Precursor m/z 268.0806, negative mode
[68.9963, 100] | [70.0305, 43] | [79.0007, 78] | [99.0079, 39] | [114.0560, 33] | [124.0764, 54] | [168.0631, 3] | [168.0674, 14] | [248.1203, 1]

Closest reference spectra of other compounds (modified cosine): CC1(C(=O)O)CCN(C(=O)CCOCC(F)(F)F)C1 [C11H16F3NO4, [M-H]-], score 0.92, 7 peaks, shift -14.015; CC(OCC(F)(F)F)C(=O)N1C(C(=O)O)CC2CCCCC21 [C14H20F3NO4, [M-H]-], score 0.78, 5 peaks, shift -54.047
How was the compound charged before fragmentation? [M-H]-
Determine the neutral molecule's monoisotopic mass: 269.0875
MolecularFormula: C10H14F3NO4
Q: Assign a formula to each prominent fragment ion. 124.0764 C7H10NO-; 114.0560 C5H8NO2-; 99.0079 C4H3O3-; 79.0007 C2HF2O-; 70.0305 C3H4NO-; 68.9963 CF3-
Enter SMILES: O=C(O)C1CCN(C(=O)CCOCC(F)(F)F)C1
MS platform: Bruker timsTOF Pro 2
Which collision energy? 40 eV
Collision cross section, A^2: 156.3
